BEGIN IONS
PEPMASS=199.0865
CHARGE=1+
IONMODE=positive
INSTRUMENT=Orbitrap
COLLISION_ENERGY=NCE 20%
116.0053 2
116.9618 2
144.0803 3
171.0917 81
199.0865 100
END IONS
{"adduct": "[M+H-H2O]+", "candidate_formulas": "C12H12N2O2 (-0.4 ppm), C9H16ClF3 (+2.4 ppm), C7H13ClN6 (+3.5 ppm); 4 CHNOPSFCl formulas within 5 ppm", "formula": "C12H12N2O2", "fragments": "171.0917 C11H11N2+", "groups": "carboxylic acid, benzene ring, pyrazole", "smiles": "Cn1nc(C2CC2C(=O)O)c2ccccc21"}
